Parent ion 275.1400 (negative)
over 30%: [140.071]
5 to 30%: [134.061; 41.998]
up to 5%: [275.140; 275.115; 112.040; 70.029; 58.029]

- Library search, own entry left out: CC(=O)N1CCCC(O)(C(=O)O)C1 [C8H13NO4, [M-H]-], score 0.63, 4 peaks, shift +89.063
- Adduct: [M-H]-
- Suggest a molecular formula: C15H20N2O3
- Assign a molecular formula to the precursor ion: C15H19N2O3-
- Note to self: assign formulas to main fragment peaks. 140.071 C7H10NO2-, 134.061 C8H8NO-, 112.040 C5H6NO2-, 58.029 C2H4NO-, 41.998 CNO-
- Which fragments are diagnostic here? 41.998 = cyanate
- Canonical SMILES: O=C(NCCC1(O)CCC1)Nc1cccc2c1CCO2
- Instrument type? Orbitrap ID-X
- Energy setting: NCE 15
